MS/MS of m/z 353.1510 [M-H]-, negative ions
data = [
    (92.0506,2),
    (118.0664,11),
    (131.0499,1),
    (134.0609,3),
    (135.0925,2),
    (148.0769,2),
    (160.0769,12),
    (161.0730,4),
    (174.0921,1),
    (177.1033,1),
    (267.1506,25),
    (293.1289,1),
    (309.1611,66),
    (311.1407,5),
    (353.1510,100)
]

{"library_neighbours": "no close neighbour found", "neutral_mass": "354.1580", "formula": "C20H22N2O4", "precursor_ion": "C20H21N2O4-", "fragments": "311.1407 C18H19N2O3-, 309.1611 C19H21N2O2-, 267.1506 C17H19N2O-, 161.0730 C9H9N2O-, 160.0769 C10H10NO-, 118.0664 C8H8N-", "smiles": "CC(=O)Nc1cccc(C(C)NC(=O)CCc2ccc(C(=O)O)cc2)c1", "instrument": "Bruker timsTOF Pro 2", "collision_energy": "20/40/60 eV combined", "ccs": "182.5"}
